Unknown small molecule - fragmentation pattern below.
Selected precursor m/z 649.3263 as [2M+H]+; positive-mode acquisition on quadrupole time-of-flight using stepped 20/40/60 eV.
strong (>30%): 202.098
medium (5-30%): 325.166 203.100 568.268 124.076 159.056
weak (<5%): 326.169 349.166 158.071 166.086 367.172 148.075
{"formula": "C18H20N4O2", "smiles": "c12cc(C)ccc1[nH]nc2C(=O)N1CCOCC1c1cccn1C"}
